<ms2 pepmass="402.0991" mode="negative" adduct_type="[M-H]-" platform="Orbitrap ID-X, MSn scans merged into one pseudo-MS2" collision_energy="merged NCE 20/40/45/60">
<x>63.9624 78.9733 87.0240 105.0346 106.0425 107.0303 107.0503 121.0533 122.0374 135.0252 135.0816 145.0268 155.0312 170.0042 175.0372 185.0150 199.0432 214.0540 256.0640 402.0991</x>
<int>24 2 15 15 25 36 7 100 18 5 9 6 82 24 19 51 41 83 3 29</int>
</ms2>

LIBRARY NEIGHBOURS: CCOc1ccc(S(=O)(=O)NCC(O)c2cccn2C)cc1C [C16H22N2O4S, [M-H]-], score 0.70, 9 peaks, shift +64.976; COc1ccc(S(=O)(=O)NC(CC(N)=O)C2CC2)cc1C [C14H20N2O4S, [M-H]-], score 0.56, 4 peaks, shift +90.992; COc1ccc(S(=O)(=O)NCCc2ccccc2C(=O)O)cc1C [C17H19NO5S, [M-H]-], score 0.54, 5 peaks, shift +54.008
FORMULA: C18H20F3NO4S
SMILES: c1cc(OCC)c(C)cc1S(=O)(=O)NCC(O)c1ccc(C(F)(F)F)cc1
